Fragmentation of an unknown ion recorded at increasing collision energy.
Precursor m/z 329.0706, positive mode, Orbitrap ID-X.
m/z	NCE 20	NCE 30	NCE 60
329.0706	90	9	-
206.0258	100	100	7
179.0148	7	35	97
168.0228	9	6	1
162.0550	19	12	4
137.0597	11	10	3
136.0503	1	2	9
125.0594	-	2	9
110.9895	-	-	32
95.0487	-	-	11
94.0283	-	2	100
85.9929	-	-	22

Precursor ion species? [M+H]+
Note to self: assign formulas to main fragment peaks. 137.0597 C8H9O2+, 95.0487 C6H7O+
Predicted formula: C15H12N4O3S
Annotated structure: COc1cccc(OCc2nn3c(-c4ccco4)nnc3s2)c1
